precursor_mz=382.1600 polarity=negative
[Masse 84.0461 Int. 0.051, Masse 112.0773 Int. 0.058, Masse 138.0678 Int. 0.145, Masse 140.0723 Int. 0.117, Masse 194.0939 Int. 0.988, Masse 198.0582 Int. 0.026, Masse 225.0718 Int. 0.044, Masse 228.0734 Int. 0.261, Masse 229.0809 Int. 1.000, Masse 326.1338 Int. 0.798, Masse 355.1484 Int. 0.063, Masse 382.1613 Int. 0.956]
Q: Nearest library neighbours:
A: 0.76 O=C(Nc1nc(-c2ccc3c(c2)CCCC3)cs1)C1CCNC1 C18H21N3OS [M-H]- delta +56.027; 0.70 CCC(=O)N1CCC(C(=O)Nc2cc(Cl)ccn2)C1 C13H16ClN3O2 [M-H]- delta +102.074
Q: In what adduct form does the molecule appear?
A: [M-H]-
Q: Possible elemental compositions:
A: C21H25N3O2S (+1.4 ppm), C19H30NO3PS (-2.9 ppm), C13H29N5O4S2 (+3.1 ppm), C13H23F6N3O3 (+7.6 ppm), C18H21N7O3 (-8.6 ppm); 80 CHNOPSFCl formulas within 10 ppm
Q: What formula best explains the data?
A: C21H25N3O2S
Q: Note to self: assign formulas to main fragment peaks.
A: 355.1484 C20H23N2O2S-, 326.1338 C18H20N3OS-, 229.0809 C13H13N2S-, 228.0734 C13H12N2S-, 140.0723 C7H10NO2-
Q: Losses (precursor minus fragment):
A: CHN (hydrogen cyanide) to 355.1484
Q: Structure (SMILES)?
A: c1c(-c2csc(NC(=O)C3CCN(C(=O)CC)C3)n2)ccc2c1CCCC2
Q: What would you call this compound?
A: 1-propanoyl-N-[4-(5,6,7,8-tetrahydronaphthalen-2-yl)-1,3-thiazol-2-yl]pyrrolidine-3-carboxamide
Q: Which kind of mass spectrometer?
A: Bruker timsTOF Pro 2
Q: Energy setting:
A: 40 eV
Q: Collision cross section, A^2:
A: 209.7
